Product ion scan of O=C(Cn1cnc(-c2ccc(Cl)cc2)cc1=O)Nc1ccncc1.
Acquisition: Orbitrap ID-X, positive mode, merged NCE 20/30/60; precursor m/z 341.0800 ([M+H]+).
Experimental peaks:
55.0179 [12], 95.0600 [100], 247.0267 [7], 341.0793 [7]
